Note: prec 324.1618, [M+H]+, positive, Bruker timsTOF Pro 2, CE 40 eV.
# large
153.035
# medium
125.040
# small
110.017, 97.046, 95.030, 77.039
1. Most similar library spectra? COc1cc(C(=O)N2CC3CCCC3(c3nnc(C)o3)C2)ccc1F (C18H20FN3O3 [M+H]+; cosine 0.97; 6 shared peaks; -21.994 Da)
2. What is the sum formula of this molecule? C17H22FNO4
3. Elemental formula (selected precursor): C17H23FNO4+
4. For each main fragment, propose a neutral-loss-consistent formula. 153.035 C8H6FO2+, 125.040 C7H6FO+
5. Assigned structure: COc1ccc(C(=O)N2CC(C)OC3(CCOCC3)C2)cc1F
